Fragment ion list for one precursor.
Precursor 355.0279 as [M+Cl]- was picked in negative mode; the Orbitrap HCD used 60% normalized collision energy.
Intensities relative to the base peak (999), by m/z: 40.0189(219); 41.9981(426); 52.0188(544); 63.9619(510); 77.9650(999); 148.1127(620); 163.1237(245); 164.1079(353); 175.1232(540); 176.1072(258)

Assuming [M+Cl]-, what neutral mass results? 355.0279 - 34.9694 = 320.0585 Da.
Of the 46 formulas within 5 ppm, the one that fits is C12H17ClN2O4S (-3.9 ppm, RDBE 5).
The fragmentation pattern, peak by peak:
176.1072 C11H14NO-, loss of CH3Cl2NO3S
77.9650 NO2S-, loss of C12H17Cl2NO2
63.9619 O2S-, loss of C12H17Cl2N2O2
52.0188 C3H2N-, loss of C9H15Cl2NO4S
41.9981 CNO-, loss of C11H17Cl2NO3S; cyanate
40.0189 C2H2N-, loss of C10H15Cl2NO4S
Substructure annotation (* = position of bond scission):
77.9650 *S(N)(=O)=O
Correct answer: O=S(N)(=O)c1cc(C(=O)N2CCCC(CC)C2)c(Cl)o1 with formula C12H17ClN2O4S
